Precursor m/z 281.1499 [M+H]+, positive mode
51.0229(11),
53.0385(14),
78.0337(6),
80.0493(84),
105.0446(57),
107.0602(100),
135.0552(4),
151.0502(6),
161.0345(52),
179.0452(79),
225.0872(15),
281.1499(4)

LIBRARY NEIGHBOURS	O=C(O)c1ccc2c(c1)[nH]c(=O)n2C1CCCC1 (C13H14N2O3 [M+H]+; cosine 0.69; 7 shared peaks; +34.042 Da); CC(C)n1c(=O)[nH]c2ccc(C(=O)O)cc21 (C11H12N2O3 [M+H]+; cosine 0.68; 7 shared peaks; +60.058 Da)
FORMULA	C14H20N2O4
RDBE	6
SMILES	CCOC(=O)C(NC(=O)OC(C)(C)C)c1ccncc1
INSTRUMENT	Orbitrap ID-X, MSn scans merged into one pseudo-MS2
COLLISION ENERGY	stepped or merged NCE 15/20/30/40/60
